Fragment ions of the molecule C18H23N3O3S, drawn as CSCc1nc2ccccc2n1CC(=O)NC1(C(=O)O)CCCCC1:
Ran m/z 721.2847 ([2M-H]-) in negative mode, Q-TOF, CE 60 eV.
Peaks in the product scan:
142.0875, 100 [C7H12NO2-]; 145.0770, 9 [C9H9N2-];
161.0181, 2 [C8H5N2S-]; 177.0484, 8 [C9H9N2S-];
191.0649, 3 [C10H11N2S-]; 217.0438, 9 [C11H9N2OS-];
316.1490, 6 [C17H22N3OS-]
